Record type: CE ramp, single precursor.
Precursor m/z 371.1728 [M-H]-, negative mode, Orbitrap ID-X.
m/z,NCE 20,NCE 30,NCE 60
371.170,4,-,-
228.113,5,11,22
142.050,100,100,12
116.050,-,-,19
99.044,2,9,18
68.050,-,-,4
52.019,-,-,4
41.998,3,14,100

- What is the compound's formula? C19H24N4O4
- Assigned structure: CC(C)C(NC(=O)N1CCN(C(=O)c2cc3ccccc3[nH]2)CC1)C(=O)O
